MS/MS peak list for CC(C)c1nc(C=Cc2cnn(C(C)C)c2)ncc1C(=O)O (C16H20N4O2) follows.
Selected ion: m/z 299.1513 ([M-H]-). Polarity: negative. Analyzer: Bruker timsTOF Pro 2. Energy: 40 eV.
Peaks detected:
107.063 [4] (C6H7N2-); 156.070 [2] (C10H8N2-); 158.071 [3]; 168.055 [3]; 170.059 [7]; 171.067 [3] (C9H7N4-); 183.067 [11]; 185.083 [15]; 186.104 [10]; 213.116 [11] (C12H13N4-); 227.131 [100] (C13H15N4-); 253.147 [2] (C15H17N4-)
Collision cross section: 190.4
